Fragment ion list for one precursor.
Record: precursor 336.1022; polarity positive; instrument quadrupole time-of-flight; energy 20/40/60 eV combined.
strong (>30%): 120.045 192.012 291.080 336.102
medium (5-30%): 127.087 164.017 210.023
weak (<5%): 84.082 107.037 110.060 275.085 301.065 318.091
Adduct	[M+H]+
Formula	C15H17N3O4S
Smiles	Cc1ccc(-c2nc(C(=O)N3CCCC(O)(C(N)=O)C3)cs2)o1
